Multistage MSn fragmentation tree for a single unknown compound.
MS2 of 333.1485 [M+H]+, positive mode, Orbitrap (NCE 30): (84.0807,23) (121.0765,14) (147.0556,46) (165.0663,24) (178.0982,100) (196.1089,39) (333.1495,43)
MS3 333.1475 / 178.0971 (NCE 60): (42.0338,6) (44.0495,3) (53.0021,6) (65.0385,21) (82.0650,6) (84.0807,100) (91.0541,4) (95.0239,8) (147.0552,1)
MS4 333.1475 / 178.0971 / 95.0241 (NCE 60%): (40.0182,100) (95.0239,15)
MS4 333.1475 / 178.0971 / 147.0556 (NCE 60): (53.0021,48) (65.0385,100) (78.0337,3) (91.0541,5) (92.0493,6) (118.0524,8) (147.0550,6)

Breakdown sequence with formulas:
C17H22ClN4O+, minus C8H10ClN gives C9H12N3O+, minus C5H9N gives C4H3N2O+
C17H22ClN4O+, minus C8H10ClN gives C9H12N3O+, minus CH5N gives C8H7N2O+
Formula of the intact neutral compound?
C17H21ClN4O
Structure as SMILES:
CN1CCCC1c1cc(C(=O)NCCc2ccc(Cl)cc2)n[nH]1
